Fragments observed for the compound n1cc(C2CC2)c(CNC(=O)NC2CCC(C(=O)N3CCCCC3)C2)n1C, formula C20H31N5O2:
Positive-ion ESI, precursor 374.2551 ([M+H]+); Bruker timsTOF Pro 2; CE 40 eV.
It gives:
m/z: 223.1452,180.1394,178.0985,152.1190,135.0929,123.0928,112.0768,108.0820,94.0659,86.0977
rel_int: 635,999,33,301,324,136,373,37,46,140
CCS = 196.1
